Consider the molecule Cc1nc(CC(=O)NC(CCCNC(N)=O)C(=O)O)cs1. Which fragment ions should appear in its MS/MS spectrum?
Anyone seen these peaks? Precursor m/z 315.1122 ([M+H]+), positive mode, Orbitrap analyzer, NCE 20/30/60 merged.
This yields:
[44.9792 2] [70.0649 34] [C4H8N+] [70.9946 28] [112.0212 100] [C5H6NS+]
[113.0708 6] [C5H9N2O+] [114.0549 17] [C5H8NO2+] [115.0866 12] [C5H11N2O+] [130.0318 14]
[139.0325 21] [C6H7N2S+] [140.0164 22] [C6H6NOS+] [157.0431 6] [C6H9N2OS+] [158.0271 19]
[159.0765 4] [C6H11N2O3+] [254.0960 17] [C11H16N3O2S+] [280.0754 3] [C12H14N3O3S+] [298.0860 97] [C12H16N3O4S+]
[315.1128 5] [C12H19N4O4S+]
